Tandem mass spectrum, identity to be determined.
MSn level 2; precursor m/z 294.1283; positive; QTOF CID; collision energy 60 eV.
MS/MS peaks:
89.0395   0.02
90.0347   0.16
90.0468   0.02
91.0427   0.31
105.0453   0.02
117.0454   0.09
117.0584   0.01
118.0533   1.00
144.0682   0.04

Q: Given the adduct [M+H]+, what is the neutral mass? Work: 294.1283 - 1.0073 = 293.1210 Da.
Of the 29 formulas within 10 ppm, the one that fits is C14H19N3O2S (+4.2 ppm, RDBE 7).
Top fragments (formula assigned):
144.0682 C9H8N2+, loss of C5H12NO2S
118.0533 C7H6N2+, loss of C7H14NO2S
117.0454 C7H5N2+, loss of C7H15NO2S
Structural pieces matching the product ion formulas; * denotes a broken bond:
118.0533 *c1ccc2c(cnn2*)c1
117.0454 *c1ccc2c(cnn2*)c1
Note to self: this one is CC(C)n1ncc2cc(S(=O)(=O)NC3(C)CC3)ccc21, C14H19N3O2S.
